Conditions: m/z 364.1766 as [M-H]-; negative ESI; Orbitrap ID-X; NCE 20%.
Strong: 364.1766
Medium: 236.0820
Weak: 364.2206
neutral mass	365.1852
formula	C20H23N5O2
fragments	236.0820 C14H10N3O-
name	N,N-diethyl-9-oxo-2-phenyl-1,5,6,9-tetrahydropyrazolo[1,5-a]pyrido[4,3-d]pyrimidine-7(8H)-carboxamide
smiles	CCN(CC)C(=O)N1CCc2nc3cc(-c4ccccc4)[nH]n3c(=O)c2C1
